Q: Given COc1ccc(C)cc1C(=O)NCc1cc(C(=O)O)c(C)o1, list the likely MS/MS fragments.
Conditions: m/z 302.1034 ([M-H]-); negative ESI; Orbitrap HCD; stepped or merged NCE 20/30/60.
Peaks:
Ion m/z: 41.9981 164.0715 182.0605 196.0764 198.0924 210.0553 211.0639 226.0875 258.1139 302.1042
Relative: 8 5 4 4 14 3 32 100 5 20
ann: [CNO-] [C9H10NO2-] - [C13H10NO-] [C13H12NO-] [C13H8NO2-] [C13H9NO2-] [C14H12NO2-] [C15H16NO3-] [C16H16NO5-]
